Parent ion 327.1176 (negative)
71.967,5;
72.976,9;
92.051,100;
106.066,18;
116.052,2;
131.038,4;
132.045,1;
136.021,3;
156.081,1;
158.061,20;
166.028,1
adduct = [M-H]-
formula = C18H20N2O2S
smiles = C(=O)(CSC(C)C(=O)Nc1ccccc1C)Nc1ccccc1
instrument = Bruker timsTOF Pro 2
collision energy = 60 eV
ccs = 177.8
